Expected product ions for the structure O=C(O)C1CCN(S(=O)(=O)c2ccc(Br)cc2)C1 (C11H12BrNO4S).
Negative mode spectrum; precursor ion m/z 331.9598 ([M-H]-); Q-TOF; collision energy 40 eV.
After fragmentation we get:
mz,intensity,formula
78.9192,75,Br-
154.9511,19,C6H4Br-
170.9436,11,
218.9126,100,C6H4BrO2S-
233.9230,81,C6H5BrNO2S-
287.9701,61,C10H11BrNO2S-
